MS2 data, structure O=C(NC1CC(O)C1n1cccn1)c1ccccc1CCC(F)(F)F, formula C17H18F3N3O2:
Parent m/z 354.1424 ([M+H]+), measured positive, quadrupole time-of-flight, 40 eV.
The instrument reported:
- 109.0453 = 13%
- 133.0455 = 4%
- 137.0404 = 100%
- 153.0518 = 7%
- 181.0466 = 11%
- 201.0529 = 63% (C10H8F3O+)
Collision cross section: 173.6
